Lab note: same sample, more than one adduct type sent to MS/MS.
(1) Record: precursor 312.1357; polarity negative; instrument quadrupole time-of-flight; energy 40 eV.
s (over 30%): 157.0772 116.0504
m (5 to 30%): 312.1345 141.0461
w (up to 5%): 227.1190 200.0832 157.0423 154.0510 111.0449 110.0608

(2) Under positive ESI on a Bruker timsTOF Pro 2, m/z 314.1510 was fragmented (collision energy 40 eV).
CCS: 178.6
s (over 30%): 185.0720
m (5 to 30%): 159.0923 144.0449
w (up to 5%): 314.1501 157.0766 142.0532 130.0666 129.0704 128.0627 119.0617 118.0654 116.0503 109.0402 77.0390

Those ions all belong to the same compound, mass 313.1430 from 312.1357 as [M-H]-, 313.1437 from 314.1510 as [M+H]+.
1. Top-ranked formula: C17H19N3O3
2. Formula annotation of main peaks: from the [M-H]- precursor, 157.0772 C10H9N2-, 141.0461 C9H5N2-, 111.0449 C6H7O2-
3. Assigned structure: Cc1nn(-c2ccccc2)cc1C(=O)NC1CCC(C(=O)O)C1
